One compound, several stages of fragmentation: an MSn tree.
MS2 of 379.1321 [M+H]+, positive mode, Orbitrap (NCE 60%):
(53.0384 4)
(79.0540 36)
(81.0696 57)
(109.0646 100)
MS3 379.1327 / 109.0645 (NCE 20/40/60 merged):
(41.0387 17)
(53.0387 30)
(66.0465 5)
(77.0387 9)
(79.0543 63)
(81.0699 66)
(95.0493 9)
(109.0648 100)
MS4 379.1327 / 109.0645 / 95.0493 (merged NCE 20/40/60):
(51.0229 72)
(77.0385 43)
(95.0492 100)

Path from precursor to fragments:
C18H23N2O5S+, minus C11H14N2O4S gives C7H9O+, minus CH2 gives C6H7O+
Elemental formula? C18H22N2O5S. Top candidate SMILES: CC1=C(C(=O)N2CCN(S(=O)(=O)c3ccc(C(=O)O)cc3)CC2)CCC1.
